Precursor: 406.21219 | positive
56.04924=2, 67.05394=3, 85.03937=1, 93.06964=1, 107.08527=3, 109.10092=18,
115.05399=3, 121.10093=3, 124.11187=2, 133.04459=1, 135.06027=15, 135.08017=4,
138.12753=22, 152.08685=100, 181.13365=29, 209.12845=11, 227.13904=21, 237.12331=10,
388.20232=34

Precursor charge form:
[M+H]+
Empirical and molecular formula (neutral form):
C21H28FN3O4
Key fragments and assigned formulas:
388.20232 C21H27FN3O3+, 181.13365 C10H17N2O+, 152.08685 C9H11FN+
Top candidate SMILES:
CC1CC(C)CC2(C1)NC(=O)N(CC(=O)NC(C)C(O)c1ccc(F)cc1)C2=O
MS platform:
Orbitrap ID-X
Energy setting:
NCE 15/20/60 merged
